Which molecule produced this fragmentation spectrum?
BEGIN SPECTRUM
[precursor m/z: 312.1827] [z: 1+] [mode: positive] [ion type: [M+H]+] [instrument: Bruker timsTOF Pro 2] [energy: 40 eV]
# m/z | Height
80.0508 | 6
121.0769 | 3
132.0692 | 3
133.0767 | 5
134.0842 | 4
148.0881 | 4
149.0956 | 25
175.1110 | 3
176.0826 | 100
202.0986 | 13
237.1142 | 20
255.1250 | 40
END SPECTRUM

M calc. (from [M+H]+): 312.1827 - 1.0073 = 311.1754 Da
Filtering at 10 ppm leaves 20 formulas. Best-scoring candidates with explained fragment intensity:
C14H22FN5O2 -1.1 ppm, 68%
C17H21N5O +2.6 ppm, 100%
C15H26N3O2P -2.7 ppm, 86%
C12H21F4N5 +6.8 ppm, 82%
C14H25N5OS -8.2 ppm, 68%
best_formula=C17H21N5O ppm_error=+2.6 rdbe=10
Given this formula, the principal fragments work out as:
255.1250 C14H15N4O+, loss of C3H7N
237.1142 C14H13N4+, loss of C3H9NO
202.0986 C11H12N3O+, loss of C6H10N2
176.0826 C9H10N3O+, loss of C8H12N2
148.0881 C8H10N3+, loss of C9H12N2O
134.0842 C8H10N2+, loss of C9H12N3O
133.0767 C8H9N2+, loss of C9H13N3O
132.0692 C8H8N2+, loss of C9H14N3O
80.0508 C5H6N+, loss of C12H16N4O
Explained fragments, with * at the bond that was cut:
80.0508 *c1ccccn1
These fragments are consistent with N-{[2-(4-methylpiperazin-1-yl)pyridin-4-yl]methyl}pyridine-2-carboxamide, C17H21N5O (c1(C(=O)NCc2ccnc(N3CCN(C)CC3)c2)ccccn1).
